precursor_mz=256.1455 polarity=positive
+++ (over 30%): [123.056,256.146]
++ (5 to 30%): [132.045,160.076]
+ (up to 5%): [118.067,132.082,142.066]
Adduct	[M+H]+
Neutral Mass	255.1372
Formula	C15H17N3O
Fragments	160.076 C10H10NO+, 132.045 C8H6NO+, 123.056 C6H7N2O+
Smiles	Cc1c(C(=O)N2CCCc3ccccc32)cnn1C
Instrument	Bruker timsTOF Pro 2
Collision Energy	20 eV
